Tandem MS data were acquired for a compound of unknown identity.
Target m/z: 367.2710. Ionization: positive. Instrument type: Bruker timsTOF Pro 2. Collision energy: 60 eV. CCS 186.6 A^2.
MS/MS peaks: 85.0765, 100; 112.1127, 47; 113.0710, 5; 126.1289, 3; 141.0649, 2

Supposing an [M+H]+ ion, M works out to 367.2710 - 1.0073 = 366.2637 Da.
Formula: C19H34N4O3, +1.7 ppm, RDBE 5 (one of 19 candidates at 10 ppm).
Explained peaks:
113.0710 C5H9N2O+, loss of C14H26N2O2
112.1127 C7H14N+, loss of C12H21N3O3
85.0765 C4H9N2+, loss of C15H26N2O3
Substructures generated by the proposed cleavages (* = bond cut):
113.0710 *CN1CCNCC1=O
112.1127 *CCC1CCN(*)CC1
Match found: C19H34N4O3 / CC1CN(CCC2CCN(C(=O)CN3CCNCC3=O)CC2)CC(C)O1
